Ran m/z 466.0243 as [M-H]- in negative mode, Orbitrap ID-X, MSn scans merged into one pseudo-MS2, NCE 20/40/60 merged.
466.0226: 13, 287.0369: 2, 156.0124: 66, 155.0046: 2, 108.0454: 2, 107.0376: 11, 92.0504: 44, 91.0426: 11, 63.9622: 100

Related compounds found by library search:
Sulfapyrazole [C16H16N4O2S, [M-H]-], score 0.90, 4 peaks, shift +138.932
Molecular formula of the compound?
C20H13ClF3N3O3S
Degree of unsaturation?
14
Please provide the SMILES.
N#Cc1cc(NS(=O)(=O)c2ccc(N)cc2)ccc1Oc1ccc(Cl)c(C(F)(F)F)c1
Identified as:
Lp-PLA2-IN-3
